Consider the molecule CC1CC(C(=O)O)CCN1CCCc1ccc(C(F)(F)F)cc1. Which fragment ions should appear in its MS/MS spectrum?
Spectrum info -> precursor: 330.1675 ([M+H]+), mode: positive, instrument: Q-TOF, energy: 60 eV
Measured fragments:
{79.055, 25}
{98.097, 20}
{109.045, 357}
{119.030, 42}
{139.036, 57}
{146.053, 26}
{159.042, 999}
{167.067, 45}
